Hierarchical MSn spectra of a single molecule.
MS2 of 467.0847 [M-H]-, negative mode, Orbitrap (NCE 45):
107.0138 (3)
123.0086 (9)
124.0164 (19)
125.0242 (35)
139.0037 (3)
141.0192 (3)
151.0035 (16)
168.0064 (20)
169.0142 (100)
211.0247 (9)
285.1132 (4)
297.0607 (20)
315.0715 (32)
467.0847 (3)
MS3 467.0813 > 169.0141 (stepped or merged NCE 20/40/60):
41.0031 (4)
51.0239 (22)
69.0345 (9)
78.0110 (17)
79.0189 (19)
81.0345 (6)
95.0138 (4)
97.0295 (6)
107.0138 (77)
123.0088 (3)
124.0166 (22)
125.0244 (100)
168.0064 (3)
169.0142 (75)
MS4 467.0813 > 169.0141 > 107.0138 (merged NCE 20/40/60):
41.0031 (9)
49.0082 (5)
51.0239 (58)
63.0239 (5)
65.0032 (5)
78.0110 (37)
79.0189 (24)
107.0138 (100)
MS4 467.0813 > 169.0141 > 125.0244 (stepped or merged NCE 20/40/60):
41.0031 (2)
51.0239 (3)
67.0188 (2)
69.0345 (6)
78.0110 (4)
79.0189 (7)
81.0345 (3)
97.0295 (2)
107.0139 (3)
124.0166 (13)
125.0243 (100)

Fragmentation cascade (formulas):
C20H19O13- -(C13H14O8)-> C7H5O5- -(CH2O3)-> C6H3O2-
C20H19O13- -(C13H14O8)-> C7H5O5- -(CO2)-> C6H5O3-
Q: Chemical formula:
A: C20H20O13
Q: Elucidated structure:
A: C1(O)C(OC(=O)c2cc(O)c(O)c(O)c2)COC(COC(=O)c2cc(O)c(O)c(O)c2)C1O
Q: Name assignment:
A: Ginnalin a
Q: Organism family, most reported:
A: Sapindaceae
